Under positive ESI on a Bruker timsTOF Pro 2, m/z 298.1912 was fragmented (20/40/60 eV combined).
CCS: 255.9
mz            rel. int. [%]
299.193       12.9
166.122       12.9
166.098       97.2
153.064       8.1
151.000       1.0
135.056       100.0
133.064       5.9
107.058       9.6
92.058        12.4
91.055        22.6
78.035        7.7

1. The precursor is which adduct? [M+H]+
2. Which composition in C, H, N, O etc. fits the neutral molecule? C18H23N3O
3. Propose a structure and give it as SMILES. CC(C)C(c1ccccc1)N(C)C(=O)c1cn2c(n1)CCC2
